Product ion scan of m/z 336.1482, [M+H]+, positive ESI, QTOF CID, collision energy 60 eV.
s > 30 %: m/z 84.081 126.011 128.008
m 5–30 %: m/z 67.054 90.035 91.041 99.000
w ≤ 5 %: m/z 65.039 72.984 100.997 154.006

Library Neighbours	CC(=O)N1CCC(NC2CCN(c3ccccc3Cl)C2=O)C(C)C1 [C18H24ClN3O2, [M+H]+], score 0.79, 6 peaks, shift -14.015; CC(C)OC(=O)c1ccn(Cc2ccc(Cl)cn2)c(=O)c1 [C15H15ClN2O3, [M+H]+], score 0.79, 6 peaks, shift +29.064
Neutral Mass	335.1401
Formula	C17H22ClN3O2
Precursor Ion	C17H23ClN3O2+
Smiles	O=C(Cc1ccc(Cl)cn1)NC1(C(=O)NCC2CC2)CCCC1
